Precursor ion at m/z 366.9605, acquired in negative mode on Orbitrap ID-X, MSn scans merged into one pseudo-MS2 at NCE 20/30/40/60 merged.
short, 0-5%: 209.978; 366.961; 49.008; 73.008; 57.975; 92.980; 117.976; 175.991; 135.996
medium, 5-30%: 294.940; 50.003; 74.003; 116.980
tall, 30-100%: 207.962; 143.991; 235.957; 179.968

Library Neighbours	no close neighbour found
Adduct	[M-H]-
Neutral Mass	367.9692
Candidate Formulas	C12H5FN4O5S2 (-2.1 ppm), C14H9ClN2O4S2 (-3.9 ppm), C10H10ClF4O4PS (+4.3 ppm); 72 CHNOPSFCl formulas within 5 ppm
Formula	C14H9ClN2O4S2
Fragments	294.940 C11H4ClN2O2S2-
Groups	carboxylic acid, benzene ring, thiazole, aryl chloride
Smiles	O=C(O)CCn1c(O)c(C2=c3cc(Cl)ccc3=NC2=O)sc1=S
